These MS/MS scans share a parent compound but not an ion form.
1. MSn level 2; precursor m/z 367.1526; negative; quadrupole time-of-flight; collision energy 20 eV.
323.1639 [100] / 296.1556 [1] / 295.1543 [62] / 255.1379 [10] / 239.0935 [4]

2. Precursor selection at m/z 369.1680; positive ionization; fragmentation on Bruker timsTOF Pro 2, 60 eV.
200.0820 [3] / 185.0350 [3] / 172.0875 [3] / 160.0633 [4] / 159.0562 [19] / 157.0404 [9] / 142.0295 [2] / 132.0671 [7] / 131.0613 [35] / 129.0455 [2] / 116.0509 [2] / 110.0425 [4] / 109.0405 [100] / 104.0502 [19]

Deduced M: 368.1599 from 367.1526 as [M-H]-; 368.1607 from 369.1680 as [M+H]+.
1. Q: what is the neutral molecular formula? C18H20N6O3
2. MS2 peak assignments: from the [M+H]+ precursor, 200.0820 C11H10N3O+; 157.0404 C9H5N2O+; 131.0613 C8H7N2+; 109.0405 C5H5N2O+; 104.0502 C7H6N+
3. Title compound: 1-[3-(1-tert-butyl-5-methyl-1H-pyrazole-3-amido)phenyl]-1H-1,2,3-triazole-4-carboxylic acid
4. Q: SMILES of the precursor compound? Cc1cc(C(=O)Nc2cccc(-n3cc(C(=O)O)nn3)c2)nn1C(C)(C)C
